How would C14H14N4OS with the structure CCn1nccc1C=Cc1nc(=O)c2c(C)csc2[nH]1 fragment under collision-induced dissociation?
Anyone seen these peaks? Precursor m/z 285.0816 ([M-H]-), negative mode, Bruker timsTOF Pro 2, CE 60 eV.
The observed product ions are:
High (above 30% of base peak): 138.002; 118.041; 90.036. Mid (5-30%): 269.049; 229.043; 228.035; 227.031; 202.021; 189.012; 179.028; 110.007; 91.030.
